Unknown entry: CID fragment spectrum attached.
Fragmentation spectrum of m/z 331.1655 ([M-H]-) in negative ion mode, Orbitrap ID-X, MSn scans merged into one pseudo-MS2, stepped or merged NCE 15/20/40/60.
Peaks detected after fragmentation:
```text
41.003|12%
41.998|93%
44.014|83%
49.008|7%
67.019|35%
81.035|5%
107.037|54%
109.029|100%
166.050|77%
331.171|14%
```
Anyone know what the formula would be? C18H24N2O4
Structure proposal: CCCCOc1ccc(NC(=O)NCCC(O)c2ccoc2)cc1
